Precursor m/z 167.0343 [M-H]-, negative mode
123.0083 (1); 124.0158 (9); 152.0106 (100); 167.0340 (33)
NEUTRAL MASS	168.0423
FORMULA	C8H8O4
FRAGMENTS	152.0106 C7H4O4-, 124.0158 C6H4O3-
SMILES	COc1cc(C=O)cc(O)c1O
NAME	3,4-Dihydroxy-5-methoxybenzaldehyde
REPORTED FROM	Pluchea indica
INSTRUMENT	Orbitrap ID-X
COLLISION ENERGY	merged NCE 20/30/60
